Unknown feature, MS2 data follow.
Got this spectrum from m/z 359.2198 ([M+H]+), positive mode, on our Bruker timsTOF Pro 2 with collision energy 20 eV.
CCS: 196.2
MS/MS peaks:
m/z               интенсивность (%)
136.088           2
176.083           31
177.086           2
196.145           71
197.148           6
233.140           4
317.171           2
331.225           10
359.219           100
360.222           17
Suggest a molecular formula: C18H26N6O2. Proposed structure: Cc1c(-c2cc(CN3CCC4C(C3)NC(=O)N4C(C)C)on2)cnn1C.
